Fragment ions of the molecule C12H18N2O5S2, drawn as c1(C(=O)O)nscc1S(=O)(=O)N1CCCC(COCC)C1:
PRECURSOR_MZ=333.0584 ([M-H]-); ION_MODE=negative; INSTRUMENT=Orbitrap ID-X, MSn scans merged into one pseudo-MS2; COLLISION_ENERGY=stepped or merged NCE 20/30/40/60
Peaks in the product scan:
81.9758   100 "C3NS-"
82.9836   33 "C3HNS-"
112.9850   20
289.0682   76 "C11H17N2O3S2-"
